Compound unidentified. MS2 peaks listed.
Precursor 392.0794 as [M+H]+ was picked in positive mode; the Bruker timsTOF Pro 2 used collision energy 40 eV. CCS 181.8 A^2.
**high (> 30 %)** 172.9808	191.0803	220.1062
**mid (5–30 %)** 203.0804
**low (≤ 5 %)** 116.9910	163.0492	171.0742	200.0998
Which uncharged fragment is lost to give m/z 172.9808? C9H12F3N3
Which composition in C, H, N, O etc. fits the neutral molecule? C16H14ClF4N3O2
Write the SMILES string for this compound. O=C(c1cc(F)cc(Cl)c1O)N1CCCC(c2ncc(C(F)(F)F)[nH]2)C1
Can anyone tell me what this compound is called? 2-chloro-4-fluoro-6-{3-[5-(trifluoromethyl)-1H-imidazol-2-yl]piperidine-1-carbonyl}phenol
